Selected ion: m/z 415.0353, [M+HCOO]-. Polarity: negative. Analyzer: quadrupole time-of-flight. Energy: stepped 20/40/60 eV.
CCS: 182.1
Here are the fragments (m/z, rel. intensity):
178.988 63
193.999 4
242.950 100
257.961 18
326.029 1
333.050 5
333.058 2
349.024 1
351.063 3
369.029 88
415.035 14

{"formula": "C13H14ClF3N2O3S", "smiles": "NC(=O)C1CCN(S(=O)(=O)c2ccc(Cl)c(C(F)(F)F)c2)CC1"}
